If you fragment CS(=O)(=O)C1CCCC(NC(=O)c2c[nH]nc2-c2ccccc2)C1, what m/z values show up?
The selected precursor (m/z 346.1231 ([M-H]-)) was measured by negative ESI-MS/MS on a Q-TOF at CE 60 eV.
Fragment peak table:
143.0615   100
114.0474   35
212.0827   15
115.0556   14
142.0537   13
184.0527   5
78.9852   3
170.0465   2
